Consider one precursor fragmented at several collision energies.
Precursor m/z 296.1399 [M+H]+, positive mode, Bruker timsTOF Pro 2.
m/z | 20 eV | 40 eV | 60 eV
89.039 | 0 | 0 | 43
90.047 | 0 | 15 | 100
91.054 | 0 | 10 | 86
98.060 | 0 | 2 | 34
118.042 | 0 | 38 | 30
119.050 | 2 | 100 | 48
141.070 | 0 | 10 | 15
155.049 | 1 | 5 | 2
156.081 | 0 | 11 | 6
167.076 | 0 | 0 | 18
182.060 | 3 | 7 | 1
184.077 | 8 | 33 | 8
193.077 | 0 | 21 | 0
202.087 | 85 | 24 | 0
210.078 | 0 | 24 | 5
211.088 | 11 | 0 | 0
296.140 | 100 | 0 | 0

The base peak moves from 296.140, C17H18N3O2+, at the lowest energy to 90.047, C7H6+, at the highest.
- Formula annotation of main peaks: 211.088 C13H11N2O+; 210.078 C13H10N2O+; 202.087 C12H12NO2+; 193.077 C13H9N2+; 184.077 C12H10NO+; 156.081 C11H10N+; 119.050 C8H7O+; 98.060 C5H8NO+
- Elemental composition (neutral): C17H17N3O2
- Any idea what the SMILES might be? O=C(Nc1cccnc1)c1cccc(CN2CCCC2=O)c1
